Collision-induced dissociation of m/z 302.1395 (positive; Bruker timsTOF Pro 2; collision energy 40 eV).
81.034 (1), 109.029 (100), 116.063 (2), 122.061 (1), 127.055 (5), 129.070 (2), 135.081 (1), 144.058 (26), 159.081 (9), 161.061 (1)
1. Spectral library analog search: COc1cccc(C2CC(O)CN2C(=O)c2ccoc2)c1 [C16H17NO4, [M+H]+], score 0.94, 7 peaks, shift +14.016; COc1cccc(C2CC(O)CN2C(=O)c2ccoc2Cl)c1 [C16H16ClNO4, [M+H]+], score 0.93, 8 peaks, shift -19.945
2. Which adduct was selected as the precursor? [M+H]+
3. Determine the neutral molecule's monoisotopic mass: 301.1314
4. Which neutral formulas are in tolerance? C10H25ClN3O3P (+0.1 ppm), C17H19NO4 (+2.7 ppm), C7H18ClF2N9 (-6.5 ppm), C17H20ClN3 (-7.8 ppm), C12H17F2N5O2 (-9.3 ppm); 31 CHNOPSFCl formulas within 10 ppm
5. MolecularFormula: C17H19NO4
6. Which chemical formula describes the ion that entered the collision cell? C17H20NO4+
7. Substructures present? amide; alcohol; methoxy; benzene ring; pyrrolidine; furan
8. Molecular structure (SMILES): COc1cccc(C2CC(O)CN2C(=O)c2occc2C)c1
